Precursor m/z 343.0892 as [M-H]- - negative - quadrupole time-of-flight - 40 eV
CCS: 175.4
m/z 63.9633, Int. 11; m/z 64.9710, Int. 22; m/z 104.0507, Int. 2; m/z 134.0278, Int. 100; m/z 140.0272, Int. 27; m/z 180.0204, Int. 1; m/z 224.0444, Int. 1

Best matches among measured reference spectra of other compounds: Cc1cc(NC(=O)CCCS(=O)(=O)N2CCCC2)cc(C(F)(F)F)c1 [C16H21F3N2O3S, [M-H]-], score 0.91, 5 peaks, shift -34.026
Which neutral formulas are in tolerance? C15H21ClN2O3S (+1.0 ppm), C12H22ClFN2O4S (-2.3 ppm), C13H18ClFN6S (-6.2 ppm); 93 CHNOPSFCl formulas within 10 ppm
What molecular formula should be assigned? C15H21ClN2O3S
Annotate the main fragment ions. 140.0272 C7H7ClN-, 134.0278 C4H8NO2S-, 64.9710 HO2S-, 63.9633 O2S-
Total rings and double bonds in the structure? 6
Compound: N-(2-chloro-5-methylphenyl)-4-(pyrrolidine-1-sulfonyl)butanamide
2D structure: Cc1ccc(Cl)c(NC(=O)CCCS(=O)(=O)N2CCCC2)c1
